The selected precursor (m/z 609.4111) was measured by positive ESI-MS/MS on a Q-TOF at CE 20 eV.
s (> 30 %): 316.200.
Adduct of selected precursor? [2M+Na]+. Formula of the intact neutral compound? C16H27N3O2. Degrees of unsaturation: 5.
